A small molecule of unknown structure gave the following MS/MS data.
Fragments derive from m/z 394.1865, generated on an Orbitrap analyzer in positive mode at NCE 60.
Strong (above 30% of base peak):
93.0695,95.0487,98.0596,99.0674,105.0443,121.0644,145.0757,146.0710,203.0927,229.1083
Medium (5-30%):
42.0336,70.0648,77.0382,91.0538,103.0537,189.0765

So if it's [M+H]+, the molecule itself is 394.1865 - 1.0073 = 393.1792 Da.
Exam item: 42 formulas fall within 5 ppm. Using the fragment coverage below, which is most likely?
C16H24ClN9O 0.0 ppm, 100%
C15H24N9O2P +0.4 ppm, 100%
C21H23N5O3 -2.2 ppm, 100%
Fragment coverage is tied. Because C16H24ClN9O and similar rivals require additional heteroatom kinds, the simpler C21H23N5O3 is chosen (-2.2 ppm; RDBE 13).
Observed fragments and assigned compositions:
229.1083 C12H13N4O+, loss of C9H11NO2
203.0927 C10H11N4O+, loss of C11H13NO2
121.0644 C8H9O+, loss of C13H15N5O2
98.0596 C5H8NO+, loss of C16H16N4O2
95.0487 C6H7O+, loss of C15H17N5O2
93.0695 C7H9+, loss of C14H15N5O3
91.0538 C7H7+, loss of C14H17N5O3
The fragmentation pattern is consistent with CC(Oc1ccccc1)C(=O)NCCn1nc(-c2cccnc2)n(C2CC2)c1=O, formula C21H23N5O3.
